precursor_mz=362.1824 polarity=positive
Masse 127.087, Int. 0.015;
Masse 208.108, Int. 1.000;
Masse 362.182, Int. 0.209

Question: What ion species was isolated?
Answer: [M+H]+
Question: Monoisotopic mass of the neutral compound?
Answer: 361.1750
Question: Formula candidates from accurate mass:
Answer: C17H23N5O4 (+0.3 ppm), C15H31ClF2NO2P (+0.6 ppm), C12H26F3N5O2S (-2.2 ppm), C13H27F3N3O3P (+2.5 ppm), C19H30Cl2FN (+3.3 ppm); 28 CHNOPSFCl formulas within 5 ppm
Question: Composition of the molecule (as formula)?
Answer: C17H23N5O4
Question: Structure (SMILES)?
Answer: CC(C)c1cc(NC(=O)C(=O)Nc2cc(C3CCCOC3)nn2C)no1
Question: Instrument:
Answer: Orbitrap ID-X
Question: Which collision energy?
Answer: 20% (normalized)
